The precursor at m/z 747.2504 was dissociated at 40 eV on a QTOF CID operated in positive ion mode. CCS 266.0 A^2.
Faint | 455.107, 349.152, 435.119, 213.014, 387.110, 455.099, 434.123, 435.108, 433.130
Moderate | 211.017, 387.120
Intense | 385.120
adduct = [2M+Na]+
neutral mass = 362.1300
formula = C18H22N2O4S
smiles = Cc1cc(CS(=O)(=O)N2CC3(CCOCC3)C2c2ccccc2)no1
